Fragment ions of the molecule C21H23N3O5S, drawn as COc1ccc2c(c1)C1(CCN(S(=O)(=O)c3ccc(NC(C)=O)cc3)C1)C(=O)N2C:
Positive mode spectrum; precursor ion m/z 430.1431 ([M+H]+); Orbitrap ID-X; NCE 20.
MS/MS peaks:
# ABUNDANT (> 30 %)
232.1207; 295.0750; 430.1431
# LESS ABUNDANT (5–30 %)
189.0783; 198.0219; 204.1020; 216.1020; 231.1129; 233.1284; 388.1326
# LOW ABUNDANCE (≤ 5 %)
42.0338; 215.1181
